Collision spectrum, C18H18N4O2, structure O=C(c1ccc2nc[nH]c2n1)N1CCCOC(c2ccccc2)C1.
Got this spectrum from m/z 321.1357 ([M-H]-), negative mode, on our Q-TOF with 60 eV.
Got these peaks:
89.0144:2 91.0300:5 116.0251:22 117.0325:36 118.0406:100 143.0354:4 218.0721:3 220.0880:2 233.0817:2
